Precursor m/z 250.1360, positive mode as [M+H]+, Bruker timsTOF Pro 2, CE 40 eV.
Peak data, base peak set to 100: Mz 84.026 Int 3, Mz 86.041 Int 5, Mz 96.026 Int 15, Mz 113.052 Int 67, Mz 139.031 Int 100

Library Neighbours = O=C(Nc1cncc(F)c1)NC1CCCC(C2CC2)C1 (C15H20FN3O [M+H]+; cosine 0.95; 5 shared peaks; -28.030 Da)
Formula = C13H16FN3O
Smiles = O=C(Nc1cncc(F)c1)N1CCC12CCCC2
